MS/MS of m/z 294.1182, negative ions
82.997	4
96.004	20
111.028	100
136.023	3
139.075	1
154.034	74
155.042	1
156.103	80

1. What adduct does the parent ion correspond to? [M-H]-
2. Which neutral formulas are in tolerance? C11H21NO8 (-4.2 ppm), C15H21NO3S (+4.3 ppm), C14H24Cl2FN (-5.1 ppm); 21 CHNOPSFCl formulas within 10 ppm
3. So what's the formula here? C15H21NO3S
4. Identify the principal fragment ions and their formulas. 156.103 C8H14NO2-, 154.034 C7H8NOS-, 111.028 C6H7S-, 96.004 C5H4S-, 82.997 C4H3S-
5. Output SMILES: O=C(O)CC1(NC(=O)CCc2ccsc2)CCCCC1
6. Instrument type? Bruker timsTOF Pro 2
7. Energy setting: 40 eV
8. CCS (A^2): 173.1
